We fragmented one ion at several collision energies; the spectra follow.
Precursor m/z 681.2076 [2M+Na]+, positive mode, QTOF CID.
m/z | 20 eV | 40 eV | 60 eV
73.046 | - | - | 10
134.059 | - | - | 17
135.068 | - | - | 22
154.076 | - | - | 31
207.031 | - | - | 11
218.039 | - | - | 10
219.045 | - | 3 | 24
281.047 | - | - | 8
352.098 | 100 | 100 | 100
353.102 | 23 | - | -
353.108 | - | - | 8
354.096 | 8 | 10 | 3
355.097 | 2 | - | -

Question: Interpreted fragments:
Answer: 352.098 C18H19NNaO3S+; 219.045 C10H12NaO2S+; 135.068 C8H9NO+; 134.059 C8H8NO+
Question: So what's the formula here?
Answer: C18H19NO3S
Question: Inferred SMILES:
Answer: O=S(=O)(c1ccc2c(c1)CCCC2)N1CCOc2ccccc21
